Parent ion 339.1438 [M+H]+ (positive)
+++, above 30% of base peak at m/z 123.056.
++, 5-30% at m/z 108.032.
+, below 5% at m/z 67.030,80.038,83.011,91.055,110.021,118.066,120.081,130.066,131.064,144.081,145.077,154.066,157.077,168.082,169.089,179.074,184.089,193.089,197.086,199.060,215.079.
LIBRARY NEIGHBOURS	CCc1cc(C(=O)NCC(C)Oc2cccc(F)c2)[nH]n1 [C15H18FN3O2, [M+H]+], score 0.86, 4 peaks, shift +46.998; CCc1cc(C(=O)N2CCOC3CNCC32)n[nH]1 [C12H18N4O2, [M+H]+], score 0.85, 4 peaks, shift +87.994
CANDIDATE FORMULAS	C12H19N8O2P (-1.0 ppm), C16H17F3N4O (+3.2 ppm), C14H23FO8 (-3.5 ppm), C11H23F4N2O3P (-5.1 ppm), C13H24ClFN4OS (+6.5 ppm); 55 CHNOPSFCl formulas within 10 ppm
FORMULA	C16H17F3N4O
FRAGMENTS	145.077 C9H9N2+; 123.056 C6H7N2O+; 118.066 C8H8N+; 108.032 C5H4N2O+
RDBE	9
SMILES	CCc1cc(C(=O)Nc2cccc3c2CN(CC(F)(F)F)C3)[nH]n1
NAME	3-ethyl-N-[2-(2,2,2-trifluoroethyl)-2,3-dihydro-1H-isoindol-4-yl]-1H-pyrazole-5-carboxamide
INSTRUMENT	Bruker timsTOF Pro 2
COLLISION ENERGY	60 eV
CCS	180.0
